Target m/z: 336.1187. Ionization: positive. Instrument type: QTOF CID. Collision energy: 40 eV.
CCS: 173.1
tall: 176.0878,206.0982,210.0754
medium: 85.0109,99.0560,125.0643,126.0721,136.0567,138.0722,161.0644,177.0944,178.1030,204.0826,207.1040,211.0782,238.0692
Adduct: [M+H]+
Formula: C16H18FN3O2S
Smiles: Fc1ccc(N2CCCC(SCc3noc(C)n3)C2=O)c(C)c1
